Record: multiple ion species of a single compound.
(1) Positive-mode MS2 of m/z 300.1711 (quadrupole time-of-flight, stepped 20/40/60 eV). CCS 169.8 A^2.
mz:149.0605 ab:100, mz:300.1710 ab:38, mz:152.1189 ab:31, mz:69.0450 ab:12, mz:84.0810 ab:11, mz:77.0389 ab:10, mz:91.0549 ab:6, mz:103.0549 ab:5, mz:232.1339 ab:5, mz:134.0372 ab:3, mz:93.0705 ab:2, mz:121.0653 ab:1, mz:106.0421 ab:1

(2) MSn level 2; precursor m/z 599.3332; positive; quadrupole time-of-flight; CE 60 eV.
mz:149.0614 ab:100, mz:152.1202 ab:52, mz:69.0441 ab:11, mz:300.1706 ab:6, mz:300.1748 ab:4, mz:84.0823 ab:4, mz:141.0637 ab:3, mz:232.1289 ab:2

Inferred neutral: 299.1638 from 300.1711 as [M+H]+, 299.1630 from 599.3332 as [2M+H]+
{"formula": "C17H21N3O2", "fragments": "from the [2M+H]+ precursor, 300.1706 C17H22N3O2+, 152.1202 C8H14N3+, 149.0614 C9H9O2+, 84.0823 C5H10N+, 69.0441 C3H5N2+", "smiles": "c1nccn1C1CCN(C(=O)c2ccc(CC)cc2O)CC1"}
